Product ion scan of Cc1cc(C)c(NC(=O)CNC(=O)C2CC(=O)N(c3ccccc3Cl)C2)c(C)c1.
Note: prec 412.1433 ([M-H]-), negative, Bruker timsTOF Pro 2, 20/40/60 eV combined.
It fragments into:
84.009; 0.07 <C3H2NO2->
96.045; 0.05 <C5H6NO->
98.025; 0.33 <C4H4NO2->
112.040; 0.10 <C5H6NO2->
124.040; 0.17 <C6H6NO2->
126.011; 0.13 <C6H5ClN->
273.125; 1.00 <C15H17N2O3->
285.124; 0.59 <C16H17N2O3->
